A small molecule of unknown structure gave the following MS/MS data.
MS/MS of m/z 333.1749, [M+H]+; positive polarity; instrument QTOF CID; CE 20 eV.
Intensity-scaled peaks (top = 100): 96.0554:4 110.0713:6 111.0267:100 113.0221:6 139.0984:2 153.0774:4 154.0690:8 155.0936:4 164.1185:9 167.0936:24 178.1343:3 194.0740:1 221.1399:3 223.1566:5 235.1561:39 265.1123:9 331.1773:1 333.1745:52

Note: [M+H]+ assumed; M = 333.1749 - 1.0073 = 332.1676 Da.
36 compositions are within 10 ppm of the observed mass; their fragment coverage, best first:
C17H24N4OS +1.6 ppm, 97%
C14H25FN4O2S -1.8 ppm, 95%
C10H21FN10S +6.3 ppm, 80%
C15H29N2O2PS -3.3 ppm, 78%
Fragments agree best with C17H24N4OS, which has 8 rings plus double bonds and a +1.6 ppm error.
Explaining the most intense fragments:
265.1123 C12H17N4OS+, loss of C5H8
235.1561 C12H19N4O+, loss of C5H6S
167.0936 C7H11N4O+, loss of C10H14S
164.1185 C9H14N3+, loss of C8H11NOS
154.0690 C8H12NS+, loss of C9H13N3O
111.0267 C6H7S+, loss of C11H18N4O
110.0713 C5H8N3+, loss of C12H17NOS
Structural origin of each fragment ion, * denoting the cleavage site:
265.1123 *n1nccc1NC(=O)CN(C)Cc1sccc1C
235.1561 *CN(C)CC(=O)Nc1ccnn1C1CCCC1
167.0936 *CN(C)CC(=O)Nc1ccnn1*
154.0690 *CN(C)Cc1sccc1C
The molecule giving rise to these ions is Cc1ccsc1CN(C)CC(=O)Nc1ccnn1C1CCCC1 (C17H24N4OS).
